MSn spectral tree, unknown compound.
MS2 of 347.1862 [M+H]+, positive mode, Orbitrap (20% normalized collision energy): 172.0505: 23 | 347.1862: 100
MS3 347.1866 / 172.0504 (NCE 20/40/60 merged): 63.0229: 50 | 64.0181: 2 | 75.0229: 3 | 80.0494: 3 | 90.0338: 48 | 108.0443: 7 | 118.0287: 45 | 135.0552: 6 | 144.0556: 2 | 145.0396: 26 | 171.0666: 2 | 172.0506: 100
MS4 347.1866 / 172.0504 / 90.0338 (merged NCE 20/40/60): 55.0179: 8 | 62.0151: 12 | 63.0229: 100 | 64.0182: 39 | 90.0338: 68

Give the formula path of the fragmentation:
C21H23N4O+, minus C12H17N gives C9H6N3O+, minus C3H2N2O gives C6H4N+
Q: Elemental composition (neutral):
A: C21H22N4O
Q: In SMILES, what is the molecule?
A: CC1(c2ccccc2)CCN(C(=O)c2ccc(-n3cncn3)cc2)CC1
